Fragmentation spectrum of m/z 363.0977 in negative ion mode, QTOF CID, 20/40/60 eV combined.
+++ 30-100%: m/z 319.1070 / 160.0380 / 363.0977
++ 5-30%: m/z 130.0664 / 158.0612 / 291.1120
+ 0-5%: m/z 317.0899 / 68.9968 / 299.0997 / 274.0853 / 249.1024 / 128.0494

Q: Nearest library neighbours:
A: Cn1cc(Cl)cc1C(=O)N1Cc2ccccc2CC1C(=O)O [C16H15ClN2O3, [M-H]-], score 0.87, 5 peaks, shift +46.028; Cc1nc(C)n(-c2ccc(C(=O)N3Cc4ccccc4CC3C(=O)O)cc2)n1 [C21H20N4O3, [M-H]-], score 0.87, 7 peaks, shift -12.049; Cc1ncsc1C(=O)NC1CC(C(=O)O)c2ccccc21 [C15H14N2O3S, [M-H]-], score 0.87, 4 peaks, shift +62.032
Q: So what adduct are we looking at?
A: [M-H]-
Q: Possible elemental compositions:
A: C11H21ClF3N4O2P (+1.9 ppm), C20H22ClFOS (-3.9 ppm), C18H15F3N2O3 (+4.1 ppm); 128 CHNOPSFCl formulas within 10 ppm
Q: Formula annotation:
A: C18H15F3N2O3
Q: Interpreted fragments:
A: 319.1070 C17H14F3N2O-; 160.0380 C7H5F3N-; 130.0664 C9H8N-
Q: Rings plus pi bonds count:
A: 11
Q: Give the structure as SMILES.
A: Cc1nc(C(F)(F)F)ccc1C(=O)N1Cc2ccccc2CC1C(=O)O
